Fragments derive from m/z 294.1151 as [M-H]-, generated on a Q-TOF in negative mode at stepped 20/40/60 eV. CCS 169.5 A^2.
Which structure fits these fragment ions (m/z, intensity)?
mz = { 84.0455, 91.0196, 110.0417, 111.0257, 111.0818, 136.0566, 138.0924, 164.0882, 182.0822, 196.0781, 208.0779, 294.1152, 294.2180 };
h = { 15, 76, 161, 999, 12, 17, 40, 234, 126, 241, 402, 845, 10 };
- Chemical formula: C15H18FNO4
- Give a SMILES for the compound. CC(C)(Oc1ccc(F)cc1)C(=O)NC1CC(C(=O)O)C1
